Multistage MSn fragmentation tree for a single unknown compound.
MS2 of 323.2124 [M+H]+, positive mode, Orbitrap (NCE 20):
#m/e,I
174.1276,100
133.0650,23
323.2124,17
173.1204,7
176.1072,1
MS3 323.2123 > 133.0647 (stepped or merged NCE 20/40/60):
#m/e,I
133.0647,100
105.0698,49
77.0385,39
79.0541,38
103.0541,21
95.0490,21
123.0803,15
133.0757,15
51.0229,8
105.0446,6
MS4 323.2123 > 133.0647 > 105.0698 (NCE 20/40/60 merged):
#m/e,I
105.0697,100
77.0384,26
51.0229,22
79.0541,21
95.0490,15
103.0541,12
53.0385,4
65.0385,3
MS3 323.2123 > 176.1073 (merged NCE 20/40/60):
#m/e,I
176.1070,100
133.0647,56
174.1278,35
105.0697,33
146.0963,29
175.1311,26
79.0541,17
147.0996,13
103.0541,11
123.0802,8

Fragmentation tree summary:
C21H27N2O+ -(C12H18N2)-> C9H9O+ -(CO)-> C8H9+
C21H27N2O+ -(C10H13N)-> C11H14NO+
Formula	C21H26N2O
Smiles	Cc1ccc(C(=O)NCCc2ccc3c(c2)CCCN3C)cc1C
